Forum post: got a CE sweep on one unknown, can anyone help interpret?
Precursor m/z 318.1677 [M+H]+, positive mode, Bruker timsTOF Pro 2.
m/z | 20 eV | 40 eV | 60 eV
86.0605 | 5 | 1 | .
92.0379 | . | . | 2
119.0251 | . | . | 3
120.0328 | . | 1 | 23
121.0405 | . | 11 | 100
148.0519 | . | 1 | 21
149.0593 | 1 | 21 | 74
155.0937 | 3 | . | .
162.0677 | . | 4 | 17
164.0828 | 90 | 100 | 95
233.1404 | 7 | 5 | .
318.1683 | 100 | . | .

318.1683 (C14H20N7O2+) is most intense at low collision energy but is overtaken by 121.0405 (C6H5N2O+) at high collision energy.
Formula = C14H19N7O2
Smiles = CN(C)c1ccc(NC(=O)N2CC(O)C(n3ccnn3)C2)cn1
